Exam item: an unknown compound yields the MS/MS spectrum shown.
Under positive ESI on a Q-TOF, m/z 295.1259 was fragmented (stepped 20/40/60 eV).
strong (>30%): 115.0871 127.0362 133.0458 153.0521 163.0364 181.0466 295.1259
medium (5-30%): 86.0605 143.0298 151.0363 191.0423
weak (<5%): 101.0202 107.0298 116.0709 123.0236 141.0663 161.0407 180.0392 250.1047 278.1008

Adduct [M+H]+ -> M = 295.1259 - 1.0073 = 294.1186 Da
Formula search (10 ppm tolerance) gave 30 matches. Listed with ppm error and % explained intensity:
C10H22N4O2S2 +0.7 ppm, 80%
C10H14N8O3 -0.9 ppm, 81%
C6H18F3N6O2P +1.8 ppm, 87%
C15H16F2N2O2 +2.2 ppm, 99%
C9H18N4O7 +3.7 ppm, 84%
Assigned: C15H16F2N2O2; ppm error +2.2; rings + double bonds 8.
Product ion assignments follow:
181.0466 C10H7F2O+, loss of C5H10N2O
180.0392 C10H6F2O+, loss of C5H11N2O
163.0364 C10H5F2+, loss of C5H12N2O2
153.0521 C9H7F2+, loss of C6H10N2O2
151.0363 C9H5F2+, loss of C6H12N2O2
127.0362 C7H5F2+, loss of C8H12N2O2
115.0871 C5H11N2O+, loss of C10H6F2O
86.0605 C4H8NO+, loss of C11H9F2NO
The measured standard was rac-1-[(1R,2R)-2-(2,4-difluorophenyl)cyclopropanecarbonyl]-3-methylazetidine-3-carboxamide (C15H16F2N2O2), SMILES CC1(C(N)=O)CN(C(=O)C2CC2c2ccc(F)cc2F)C1.
